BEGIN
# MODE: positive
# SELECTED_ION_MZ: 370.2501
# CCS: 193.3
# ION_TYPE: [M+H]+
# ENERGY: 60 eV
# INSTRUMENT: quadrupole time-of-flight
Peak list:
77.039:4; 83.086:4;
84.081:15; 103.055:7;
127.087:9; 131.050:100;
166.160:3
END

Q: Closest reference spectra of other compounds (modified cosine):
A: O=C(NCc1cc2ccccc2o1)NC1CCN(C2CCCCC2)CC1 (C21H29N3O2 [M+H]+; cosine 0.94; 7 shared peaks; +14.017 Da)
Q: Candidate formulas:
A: C14H33ClFN7O (+2.5 ppm), C22H31N3O2 (+3.2 ppm), C15H28FN9O (+7.4 ppm), C12H35N9S2 (-7.7 ppm), C15H36N3O5P (+9.7 ppm); 32 CHNOPSFCl formulas within 10 ppm
Q: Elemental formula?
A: C22H31N3O2
Q: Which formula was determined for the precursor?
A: C22H32N3O2+
Q: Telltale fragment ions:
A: 84.081 = tetrahydropyridinium (piperidine type), 77.039 = phenyl
Q: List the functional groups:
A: tertiary amine, urea, benzene ring, piperidine, furan
Q: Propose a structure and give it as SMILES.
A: C1(N2CCC(NC(=O)N(C)Cc3cc4ccccc4o3)CC2)CCCCC1
